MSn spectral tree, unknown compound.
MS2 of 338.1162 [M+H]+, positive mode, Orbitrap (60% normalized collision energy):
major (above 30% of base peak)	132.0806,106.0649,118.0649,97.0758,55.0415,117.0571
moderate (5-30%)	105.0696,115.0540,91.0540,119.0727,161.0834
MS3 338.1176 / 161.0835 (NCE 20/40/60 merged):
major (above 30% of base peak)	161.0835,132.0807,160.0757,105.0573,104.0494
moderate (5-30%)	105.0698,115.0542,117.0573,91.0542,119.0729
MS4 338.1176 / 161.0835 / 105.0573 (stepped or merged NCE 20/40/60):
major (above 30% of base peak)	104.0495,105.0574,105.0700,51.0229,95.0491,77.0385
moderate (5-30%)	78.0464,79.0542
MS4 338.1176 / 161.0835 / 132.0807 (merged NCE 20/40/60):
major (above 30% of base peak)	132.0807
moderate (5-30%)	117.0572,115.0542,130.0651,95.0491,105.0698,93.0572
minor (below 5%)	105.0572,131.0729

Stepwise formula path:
C15H20N3O4S+, minus C5H9N2O3S gives C10H11NO+, minus C3H4O gives C7H7N+
C15H20N3O4S+, minus C5H9N2O3S gives C10H11NO+, minus CHO gives C9H10N+
Question: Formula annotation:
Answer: C15H19N3O4S
Question: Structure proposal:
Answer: Cc1cnn(C)c1S(=O)(=O)Nc1ccc(CCCC(=O)O)cc1
